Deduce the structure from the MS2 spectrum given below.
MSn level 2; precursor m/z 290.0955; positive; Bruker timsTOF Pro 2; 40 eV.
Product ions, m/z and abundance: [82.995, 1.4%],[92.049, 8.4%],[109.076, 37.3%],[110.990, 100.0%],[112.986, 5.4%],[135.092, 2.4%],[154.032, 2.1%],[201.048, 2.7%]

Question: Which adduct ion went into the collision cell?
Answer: [M+H]+
Question: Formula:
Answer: C14H15N3O2S
Question: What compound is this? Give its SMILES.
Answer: Cc1ccnc(NC(=O)C(C)NC(=O)c2cccs2)c1
